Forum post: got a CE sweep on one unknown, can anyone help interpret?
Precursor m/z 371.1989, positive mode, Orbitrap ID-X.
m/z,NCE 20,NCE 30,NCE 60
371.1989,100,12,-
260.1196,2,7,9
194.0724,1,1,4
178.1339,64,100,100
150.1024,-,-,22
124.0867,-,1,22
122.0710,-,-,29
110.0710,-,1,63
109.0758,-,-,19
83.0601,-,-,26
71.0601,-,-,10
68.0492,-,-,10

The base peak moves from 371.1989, C19H24FN6O+, at the lowest energy to 178.1339, C10H16N3+, at the highest.
1. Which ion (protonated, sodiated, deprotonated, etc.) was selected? [M+H]+
2. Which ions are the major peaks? 178.1339 C10H16N3+; 150.1024 C8H12N3+; 124.0867 C6H10N3+; 122.0710 C6H8N3+; 110.0710 C5H8N3+; 109.0758 C6H9N2+; 83.0601 C4H7N2+; 68.0492 C4H6N+
3. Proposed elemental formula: C19H23FN6O
4. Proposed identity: N-[1-(1,3-dimethyl-1H-pyrazol-5-yl)piperidin-3-yl]-8-fluoro-7-methoxyquinazolin-4-amine
5. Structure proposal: O(C)c1ccc2c(NC3CCCN(c4cc(C)nn4C)C3)ncnc2c1F
